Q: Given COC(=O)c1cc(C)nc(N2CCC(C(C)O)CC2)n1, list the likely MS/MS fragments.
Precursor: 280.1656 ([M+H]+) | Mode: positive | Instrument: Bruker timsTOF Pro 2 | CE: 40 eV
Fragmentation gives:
Large, 30-100%: 108.0562 [C5H6N3+]; 120.0560 [C6H6N3+]; 180.0772 [C8H10N3O2+]; 220.1450 [C12H18N3O+]. Medium, 5-30%: 95.0860 [C7H11+]; 112.1125 [C7H14N+]; 194.0929 [C9H12N3O2+]; 202.1342 [C12H16N3+].
Collision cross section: 168.6
